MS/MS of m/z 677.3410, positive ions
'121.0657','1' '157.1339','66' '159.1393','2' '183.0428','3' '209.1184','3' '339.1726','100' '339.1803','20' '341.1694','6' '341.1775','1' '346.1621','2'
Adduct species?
[2M+H]+
Elemental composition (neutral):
C17H26N2O3S
Structure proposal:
CC(=O)N1CCC(CN(C)C(C)c2ccc(S(C)(=O)=O)cc2)C1
Instrument:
Bruker timsTOF Pro 2
Collision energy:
40 eV
CCS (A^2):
247.8
